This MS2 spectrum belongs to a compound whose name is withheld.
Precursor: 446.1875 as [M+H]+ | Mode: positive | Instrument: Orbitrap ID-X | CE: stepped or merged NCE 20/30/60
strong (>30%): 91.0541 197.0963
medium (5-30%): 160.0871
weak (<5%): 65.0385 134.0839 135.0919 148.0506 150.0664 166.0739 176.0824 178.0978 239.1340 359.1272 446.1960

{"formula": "C26H24FN3O3", "groups": "carboxylic acid; tertiary amine; benzene ring; imidazole; aryl fluoride", "smiles": "O=C(O)c1cnc(CN(Cc2ccc(F)cc2)Cc2ccc(OCc3ccccc3)cc2)[nH]1"}
